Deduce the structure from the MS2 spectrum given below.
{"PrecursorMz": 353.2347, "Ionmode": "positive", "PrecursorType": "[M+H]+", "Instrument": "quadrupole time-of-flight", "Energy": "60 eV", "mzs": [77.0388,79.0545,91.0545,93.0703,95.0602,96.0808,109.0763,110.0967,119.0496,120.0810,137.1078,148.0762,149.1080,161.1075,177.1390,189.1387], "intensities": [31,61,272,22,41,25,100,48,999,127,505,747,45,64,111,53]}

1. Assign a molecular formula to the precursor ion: C21H29N4O+
2. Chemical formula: C21H28N4O
3. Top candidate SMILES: CNC(=O)c1cccc(CN2CCCC2c2nc3c(n2C)CCCC3)c1
